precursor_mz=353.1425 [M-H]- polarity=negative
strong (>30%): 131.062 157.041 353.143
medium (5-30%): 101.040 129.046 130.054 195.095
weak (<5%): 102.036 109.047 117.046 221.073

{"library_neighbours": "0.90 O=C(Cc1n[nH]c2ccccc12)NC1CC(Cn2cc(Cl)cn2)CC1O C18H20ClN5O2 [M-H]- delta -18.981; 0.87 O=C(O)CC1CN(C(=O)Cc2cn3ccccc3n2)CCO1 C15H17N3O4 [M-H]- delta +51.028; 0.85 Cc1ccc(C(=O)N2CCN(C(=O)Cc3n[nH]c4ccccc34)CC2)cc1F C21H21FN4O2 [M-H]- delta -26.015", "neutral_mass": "354.1492", "candidate_formulas": "C21H23ClN2O (-0.3 ppm), C19H19FN4O2 (+1.6 ppm), C9H17F3N10O2 (+2.7 ppm), C13H21F3N4O4 (-4.8 ppm), C12H16F2N10O (+6.0 ppm); 69 CHNOPSFCl formulas within 10 ppm", "formula": "C19H19FN4O2", "smiles": "C(CNC(=O)c1ccc(C)c(F)c1)NC(=O)Cc1n[nH]c2ccccc12", "instrument": "Bruker timsTOF Pro 2", "collision_energy": "stepped 20/40/60 eV", "ccs": "183.2"}
